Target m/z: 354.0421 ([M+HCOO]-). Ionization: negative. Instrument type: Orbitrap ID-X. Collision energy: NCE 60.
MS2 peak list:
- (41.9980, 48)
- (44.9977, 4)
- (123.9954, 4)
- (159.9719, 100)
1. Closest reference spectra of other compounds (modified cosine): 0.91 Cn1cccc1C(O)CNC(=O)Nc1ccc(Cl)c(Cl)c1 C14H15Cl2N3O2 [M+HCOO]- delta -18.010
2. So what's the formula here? C14H13Cl2N3O
3. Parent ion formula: C15H14Cl2N3O3-
4. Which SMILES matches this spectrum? O=C(NCCc1ccncc1)Nc1ccc(Cl)c(Cl)c1
